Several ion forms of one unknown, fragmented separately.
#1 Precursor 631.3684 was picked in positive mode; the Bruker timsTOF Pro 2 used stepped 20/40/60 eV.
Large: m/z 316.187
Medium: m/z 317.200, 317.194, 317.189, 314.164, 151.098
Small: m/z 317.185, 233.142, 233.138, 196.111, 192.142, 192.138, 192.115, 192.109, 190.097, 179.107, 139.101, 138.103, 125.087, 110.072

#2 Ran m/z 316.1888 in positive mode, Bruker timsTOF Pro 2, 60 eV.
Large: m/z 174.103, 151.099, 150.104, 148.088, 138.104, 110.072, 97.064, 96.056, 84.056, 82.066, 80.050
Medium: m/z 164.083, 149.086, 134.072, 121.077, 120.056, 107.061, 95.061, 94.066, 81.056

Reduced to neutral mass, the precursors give 315.1806 from 631.3684 as [2M+H]+, 315.1815 from 316.1888 as [M+H]+.
Which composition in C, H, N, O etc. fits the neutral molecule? C15H21N7O. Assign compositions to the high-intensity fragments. from the [M+H]+ precursor, 174.103 C10H12N3+; 151.099 C7H11N4+; 148.088 C8H10N3+; 110.072 C5H8N3+; 96.056 C4H6N3+. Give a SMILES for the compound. Cc1nnc2n1CC(C(=O)Nc1cc(C3CC3)n(C)n1)N(C)C2.
